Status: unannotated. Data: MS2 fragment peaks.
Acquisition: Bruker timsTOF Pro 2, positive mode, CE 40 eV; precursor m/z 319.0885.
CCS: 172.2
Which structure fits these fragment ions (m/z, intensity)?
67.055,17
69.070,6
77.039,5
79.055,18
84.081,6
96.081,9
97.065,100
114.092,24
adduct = [M+H]+
formula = C13H19ClN2O3S
smiles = Cc1ccc(Cl)c(S(=O)(=O)NC2(CN)CCOCC2)c1
